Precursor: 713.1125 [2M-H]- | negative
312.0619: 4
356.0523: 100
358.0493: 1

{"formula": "C14H13F2N3O4S", "precursor_ion": "C28H25F4N6O8S2-", "instrument": "Bruker timsTOF Pro 2", "collision_energy": "20 eV", "ccs": "240.0"}
